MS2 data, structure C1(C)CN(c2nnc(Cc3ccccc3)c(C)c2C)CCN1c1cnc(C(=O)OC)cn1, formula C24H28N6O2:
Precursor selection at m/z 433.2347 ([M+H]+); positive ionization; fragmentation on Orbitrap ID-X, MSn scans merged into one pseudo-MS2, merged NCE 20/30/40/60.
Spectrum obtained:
91.0538 9.0 (C7H7+), 180.0765 5.6 (C8H10N3O2+), 238.1336 5.6 (C15H16N3+), 240.1490 14.8 (C15H18N3+), 254.1647 14.7 (C16H20N3+)
280.1807 19.4 (C18H22N3+), 401.2085 73.3 (C23H25N6O+), 433.2348 100.0 (C24H29N6O2+)
